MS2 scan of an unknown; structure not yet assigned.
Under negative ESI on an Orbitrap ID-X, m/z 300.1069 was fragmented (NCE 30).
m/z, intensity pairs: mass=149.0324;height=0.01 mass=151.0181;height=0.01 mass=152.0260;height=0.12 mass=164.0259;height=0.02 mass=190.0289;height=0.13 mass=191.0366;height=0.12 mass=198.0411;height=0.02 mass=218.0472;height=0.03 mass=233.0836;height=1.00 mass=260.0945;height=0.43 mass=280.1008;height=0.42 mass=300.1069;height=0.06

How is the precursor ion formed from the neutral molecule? [M-H]-. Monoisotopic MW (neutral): 301.1150. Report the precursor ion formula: C12H13F3N5O-. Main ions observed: 280.1008 C12H12F2N5O-; 260.0945 C12H11FN5O-; 152.0260 C6H3FN3O-. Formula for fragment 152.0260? C6H3FN3O-. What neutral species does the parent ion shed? FH (hydrogen fluoride) to 280.1008. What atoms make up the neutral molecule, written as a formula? C12H14F3N5O. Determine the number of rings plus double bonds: 7. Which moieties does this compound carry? amide; pyrazole; trifluoromethyl. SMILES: Cc1[nH]nc(C(F)(F)F)c1C(=O)Nc1cnn(C(C)C)c1.
